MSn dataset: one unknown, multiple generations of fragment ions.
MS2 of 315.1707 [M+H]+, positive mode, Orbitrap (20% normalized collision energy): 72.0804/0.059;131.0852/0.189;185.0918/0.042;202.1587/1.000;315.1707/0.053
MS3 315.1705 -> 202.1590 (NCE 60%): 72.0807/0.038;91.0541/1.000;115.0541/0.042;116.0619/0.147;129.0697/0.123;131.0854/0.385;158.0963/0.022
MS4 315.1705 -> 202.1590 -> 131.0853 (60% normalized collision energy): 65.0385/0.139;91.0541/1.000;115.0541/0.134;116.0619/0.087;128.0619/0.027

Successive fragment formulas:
C18H23N2O3+ -(C4H3NO3)-> C14H20N+ -(C4H9N)-> C10H11+
Q: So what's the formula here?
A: C18H22N2O3
Q: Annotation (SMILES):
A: CCCN(Cc1nc(C(=O)O)co1)C1CCc2ccccc2C1
